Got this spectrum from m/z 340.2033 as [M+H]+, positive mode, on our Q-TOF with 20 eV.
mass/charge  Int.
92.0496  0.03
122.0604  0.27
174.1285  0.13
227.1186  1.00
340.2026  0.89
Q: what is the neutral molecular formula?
C20H25N3O2
Structure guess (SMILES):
c1ccccc1C(NCc1cccnc1OC)C(=O)N1CCCCC1
